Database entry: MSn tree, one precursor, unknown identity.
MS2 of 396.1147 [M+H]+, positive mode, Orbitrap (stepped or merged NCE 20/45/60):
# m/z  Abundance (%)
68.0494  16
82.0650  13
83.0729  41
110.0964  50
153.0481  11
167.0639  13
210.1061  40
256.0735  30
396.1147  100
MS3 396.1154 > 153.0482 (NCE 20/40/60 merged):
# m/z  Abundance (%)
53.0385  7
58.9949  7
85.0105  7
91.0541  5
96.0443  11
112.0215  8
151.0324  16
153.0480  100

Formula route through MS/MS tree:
C18H23ClN3O3S+ -(C11H14ClNO3)-> C7H9N2S+
FORMULA	C18H22ClN3O3S
SMILES	C1C(c2nnc(C)s2)CCCN1CCOc1ccc(C(=O)OC)cc1Cl
